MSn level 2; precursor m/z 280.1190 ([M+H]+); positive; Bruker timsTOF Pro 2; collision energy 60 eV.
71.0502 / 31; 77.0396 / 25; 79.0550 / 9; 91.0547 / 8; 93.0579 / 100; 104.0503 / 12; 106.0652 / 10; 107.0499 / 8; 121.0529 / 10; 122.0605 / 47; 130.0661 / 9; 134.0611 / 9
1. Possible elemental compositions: C7H14F5N5O (-0.5 ppm), C9H18ClF4N3 (-2.9 ppm), C14H17NO5 (+3.8 ppm); 20 CHNOPSFCl formulas within 10 ppm
2. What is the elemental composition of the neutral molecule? C14H17NO5
3. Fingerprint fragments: 77.0396 = phenyl
4. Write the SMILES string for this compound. C(Oc1ccc(NC(=O)C2CCCO2)c(C)c1)C(=O)O
5. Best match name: 2-{3-methyl-4-[(2S)-oxolane-2-amido]phenoxy}acetic acid
